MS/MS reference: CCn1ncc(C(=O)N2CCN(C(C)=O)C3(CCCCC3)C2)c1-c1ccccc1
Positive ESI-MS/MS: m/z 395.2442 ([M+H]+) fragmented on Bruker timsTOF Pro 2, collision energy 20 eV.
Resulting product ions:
{"peaks": [[199.0873, 100], [395.2448, 30], [179.1548, 21], [301.1663, 8], [310.1924, 4]]}
Ion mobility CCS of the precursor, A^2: 195.9
